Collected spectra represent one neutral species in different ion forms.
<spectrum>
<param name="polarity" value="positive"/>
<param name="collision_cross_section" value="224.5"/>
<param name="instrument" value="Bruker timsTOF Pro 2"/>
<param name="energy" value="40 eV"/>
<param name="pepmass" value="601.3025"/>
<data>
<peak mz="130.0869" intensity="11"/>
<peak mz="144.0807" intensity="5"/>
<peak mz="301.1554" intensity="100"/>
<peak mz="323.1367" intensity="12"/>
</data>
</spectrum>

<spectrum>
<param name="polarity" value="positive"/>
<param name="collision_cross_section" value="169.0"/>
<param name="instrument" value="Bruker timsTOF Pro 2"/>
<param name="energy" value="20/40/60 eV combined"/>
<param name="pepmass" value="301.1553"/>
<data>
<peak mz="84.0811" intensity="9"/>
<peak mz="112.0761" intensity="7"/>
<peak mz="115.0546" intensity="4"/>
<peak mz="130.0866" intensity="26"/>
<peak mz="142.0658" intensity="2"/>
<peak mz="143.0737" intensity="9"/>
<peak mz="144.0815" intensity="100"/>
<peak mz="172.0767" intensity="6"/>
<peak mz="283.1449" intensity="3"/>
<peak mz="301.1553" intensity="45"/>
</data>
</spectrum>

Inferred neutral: 300.1476 from 601.3025 as [2M+H]+; 300.1480 from 301.1553 as [M+H]+
FORMULA: C17H20N2O3
FRAGMENTS: from the [2M+H]+ precursor, 301.1554 C17H21N2O3+; 144.0807 C10H10N+; 130.0869 C6H12NO2+
SMILES: Cc1cccc2[nH]cc(CC(=O)N3CCCC(C(=O)O)C3)c12
NAME: 1-[2-(4-methyl-1H-indol-3-yl)acetyl]piperidine-3-carboxylic acid
